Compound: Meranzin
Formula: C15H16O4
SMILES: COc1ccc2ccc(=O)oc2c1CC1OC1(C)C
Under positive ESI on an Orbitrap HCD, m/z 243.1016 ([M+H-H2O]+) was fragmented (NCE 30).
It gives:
57.069/7[C4H9+] 69.069/10[C5H9+] 131.049/32[C9H7O+] 159.043/33[C10H7O2+] 173.059/36[C11H9O2+] 175.039/24[C10H7O3+] 187.038/21[C11H7O3+] 189.054/100[C11H9O3+]
201.054/19[C12H9O3+] 203.069/7[C12H11O3+]
